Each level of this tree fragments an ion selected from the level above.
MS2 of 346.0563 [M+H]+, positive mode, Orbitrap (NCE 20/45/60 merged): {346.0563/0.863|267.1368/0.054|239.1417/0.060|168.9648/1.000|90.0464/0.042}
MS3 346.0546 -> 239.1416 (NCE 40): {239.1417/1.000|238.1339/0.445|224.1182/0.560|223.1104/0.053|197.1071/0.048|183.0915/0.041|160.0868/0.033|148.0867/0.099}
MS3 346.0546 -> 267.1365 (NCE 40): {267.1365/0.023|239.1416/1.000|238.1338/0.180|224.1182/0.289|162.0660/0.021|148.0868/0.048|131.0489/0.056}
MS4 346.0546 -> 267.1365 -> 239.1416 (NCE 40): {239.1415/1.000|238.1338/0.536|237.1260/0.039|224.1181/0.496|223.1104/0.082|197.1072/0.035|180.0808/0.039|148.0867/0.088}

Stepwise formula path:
C16H17BrN3O+ -(CBrO)-> C15H17N3+
C16H17BrN3O+ -(Br)-> C16H17N3O+ -(CO)-> C15H17N3+
formula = C16H16BrN3O
smiles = c12nc(C)nc(C)c1CCC(=O)N2Cc1ccc(Br)cc1
